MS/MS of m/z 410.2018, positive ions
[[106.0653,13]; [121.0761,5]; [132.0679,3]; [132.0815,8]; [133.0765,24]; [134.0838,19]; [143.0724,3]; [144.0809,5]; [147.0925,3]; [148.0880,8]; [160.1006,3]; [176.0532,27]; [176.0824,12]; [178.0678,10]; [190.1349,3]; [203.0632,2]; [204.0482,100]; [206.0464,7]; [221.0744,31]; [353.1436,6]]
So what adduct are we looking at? [M+H]+
Which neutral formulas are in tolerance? C22H27N5OS (+2.2 ppm), C18H35NO5S2 (-2.8 ppm), C19H31N5OS2 (-6.1 ppm), C11H24F5N9O2 (-6.8 ppm), C12H28F4N7O2P (-8.1 ppm); 89 CHNOPSFCl formulas within 10 ppm
So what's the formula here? C22H27N5OS
Exercise: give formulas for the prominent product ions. 221.0744 C11H13N2OS+, 204.0482 C11H10NOS+, 176.0532 C10H10NS+, 134.0838 C8H10N2+, 133.0765 C8H9N2+
Structure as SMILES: Cc1cc(C)c2c(C)c(C(=O)NCc3ccc(N4CCN(C)CC4)nc3)sc2n1
MS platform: Bruker timsTOF Pro 2
Which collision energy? 60 eV
CCS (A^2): 212.3
